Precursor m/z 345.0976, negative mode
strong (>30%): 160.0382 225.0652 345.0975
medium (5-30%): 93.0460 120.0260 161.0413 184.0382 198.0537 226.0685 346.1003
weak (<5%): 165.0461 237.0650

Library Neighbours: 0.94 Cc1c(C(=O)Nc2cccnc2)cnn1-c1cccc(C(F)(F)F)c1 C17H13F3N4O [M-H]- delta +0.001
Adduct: [M-H]-
Candidate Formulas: C17H13F3N4O (+2.1 ppm), C15H18F3N2O2P (-2.7 ppm), C11H24ClN2O6P (-3.4 ppm), C16H23FO3S2 (-6.9 ppm), C14H23ClF3O2P (-8.0 ppm); 91 CHNOPSFCl formulas within 10 ppm
Formula: C17H13F3N4O
Smiles: Cc1c(C(=O)Nc2ccncc2)cnn1-c1cccc(C(F)(F)F)c1
Instrument: Bruker timsTOF Pro 2
Collision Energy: 20/40/60 eV combined
Ccs: 182.0
